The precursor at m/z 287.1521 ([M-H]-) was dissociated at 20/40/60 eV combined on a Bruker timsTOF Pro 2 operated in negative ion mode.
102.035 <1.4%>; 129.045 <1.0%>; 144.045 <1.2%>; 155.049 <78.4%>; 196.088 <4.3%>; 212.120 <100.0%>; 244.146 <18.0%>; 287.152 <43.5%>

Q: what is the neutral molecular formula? C15H20N4O2. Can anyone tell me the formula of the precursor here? C15H19N4O2-. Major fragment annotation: 244.146 C14H18N3O-, 212.120 C13H14N3-. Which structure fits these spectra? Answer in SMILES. COc1ccccc1-n1nc(C(C)(C)C)cc1NC(N)=O. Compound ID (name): [3-tert-butyl-1-(2-methoxyphenyl)-1H-pyrazol-5-yl]urea.
